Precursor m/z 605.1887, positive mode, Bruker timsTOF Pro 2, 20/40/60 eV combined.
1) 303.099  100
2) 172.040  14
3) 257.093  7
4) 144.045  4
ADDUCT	[2M+H]+
FORMULA	C15H14N2O5
SMILES	O=C(O)C1CN(C(=O)c2cc(O)nc3ccccc23)CCO1
